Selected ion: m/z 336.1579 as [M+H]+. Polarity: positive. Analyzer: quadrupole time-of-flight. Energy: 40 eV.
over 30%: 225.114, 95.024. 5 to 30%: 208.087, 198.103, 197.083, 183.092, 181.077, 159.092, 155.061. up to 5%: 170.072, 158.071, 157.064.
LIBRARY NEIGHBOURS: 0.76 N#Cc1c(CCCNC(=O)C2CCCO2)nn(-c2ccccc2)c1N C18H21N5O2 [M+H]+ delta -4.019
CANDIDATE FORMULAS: C19H20F3NO (+2.8 ppm), C17H17N7O (+3.5 ppm), C15H27FNO2PS (+6.6 ppm), C12H25F3NO4P (+9.8 ppm); 44 CHNOPSFCl formulas within 10 ppm
FORMULA: C17H17N7O
FRAGMENTS: 225.114 C13H13N4+; 197.083 C11H9N4+; 95.024 C4H3N2O+
SMILES: c1(CCCNC(=O)c2cc[nH]n2)nn(-c2ccccc2)c(N)c1C#N
NAME: N-[3-(5-amino-4-cyano-1-phenyl-1H-pyrazol-3-yl)propyl]-1H-pyrazole-3-carboxamide
